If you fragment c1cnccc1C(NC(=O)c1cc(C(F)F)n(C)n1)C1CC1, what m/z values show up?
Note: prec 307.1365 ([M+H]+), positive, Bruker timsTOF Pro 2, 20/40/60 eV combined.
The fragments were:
80.0501;0.056,106.0655;0.029 C7H8N+,107.0626;0.037,117.0579;0.078,130.0660;0.051,132.0814;0.129,133.0781;0.100,148.1000;0.050 C9H12N2+,159.0374;0.309 C6H5F2N2O+,175.0875;0.037 C10H11N2O+,307.1375;1.000 C15H17F2N4O+
Collision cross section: 178.1
